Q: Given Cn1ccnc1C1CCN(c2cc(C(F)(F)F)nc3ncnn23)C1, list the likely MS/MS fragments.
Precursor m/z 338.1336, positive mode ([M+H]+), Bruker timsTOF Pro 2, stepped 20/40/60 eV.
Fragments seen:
338.1340	100
216.0494	28
135.0921	16
256.0805	13
123.0919	8
109.0764	6
120.0684	5
162.0277	5
133.0764	5
121.0761	4
83.0604	4
242.0649	4
107.0605	3
95.0610	3
119.0604	2
189.0394	2
122.0832	2
